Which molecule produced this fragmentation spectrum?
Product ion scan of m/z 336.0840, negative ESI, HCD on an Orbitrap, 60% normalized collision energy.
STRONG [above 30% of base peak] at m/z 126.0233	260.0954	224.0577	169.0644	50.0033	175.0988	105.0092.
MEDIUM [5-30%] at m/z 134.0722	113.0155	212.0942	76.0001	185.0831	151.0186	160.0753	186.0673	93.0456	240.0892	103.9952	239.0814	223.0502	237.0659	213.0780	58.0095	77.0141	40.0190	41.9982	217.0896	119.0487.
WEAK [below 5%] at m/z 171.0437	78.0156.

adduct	[M+Cl]-
formula	C12H14F3N5O
smiles	Cc1nn(C)c(C)c1-c1cc(C(=O)NCC(F)(F)F)[nH]n1
